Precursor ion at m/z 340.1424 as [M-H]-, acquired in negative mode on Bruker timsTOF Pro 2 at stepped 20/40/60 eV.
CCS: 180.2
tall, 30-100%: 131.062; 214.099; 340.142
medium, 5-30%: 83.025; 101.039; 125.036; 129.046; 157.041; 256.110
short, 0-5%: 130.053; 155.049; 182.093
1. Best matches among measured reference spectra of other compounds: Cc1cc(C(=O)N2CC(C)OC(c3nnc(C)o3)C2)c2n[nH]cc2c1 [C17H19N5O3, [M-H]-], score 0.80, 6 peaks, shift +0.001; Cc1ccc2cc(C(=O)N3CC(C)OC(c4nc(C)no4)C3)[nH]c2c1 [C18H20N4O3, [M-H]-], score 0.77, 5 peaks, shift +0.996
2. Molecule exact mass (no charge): 341.1488
3. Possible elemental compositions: C17H19N5O3 (+2.6 ppm), C14H25F2NO4S (+7.2 ppm), C15H29Cl2NO3 (-8.1 ppm); 43 CHNOPSFCl formulas within 10 ppm
4. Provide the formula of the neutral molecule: C17H19N5O3
5. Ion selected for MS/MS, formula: C17H18N5O3-
6. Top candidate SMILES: Cc1nnc(C2CN(C(=O)Cc3n[nH]c4ccccc34)CC(C)O2)o1
7. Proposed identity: 2-(1H-indazol-3-yl)-1-[(2R,6R)-2-methyl-6-(5-methyl-1,3,4-oxadiazol-2-yl)morpholin-4-yl]ethan-1-one
